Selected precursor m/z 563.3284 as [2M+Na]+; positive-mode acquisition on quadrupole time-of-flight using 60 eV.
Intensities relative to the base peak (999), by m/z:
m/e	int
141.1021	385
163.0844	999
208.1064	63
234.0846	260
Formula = C12H22N4O3
Fragments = 234.0846 C9H13N3NaO3+, 208.1064 C8H15N3NaO2+, 163.0844 C7H12N2NaO+, 141.1021 C7H13N2O+
Smiles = CC(C)NC(=O)NC(=O)C(C)N(C)C1CCNC1=O
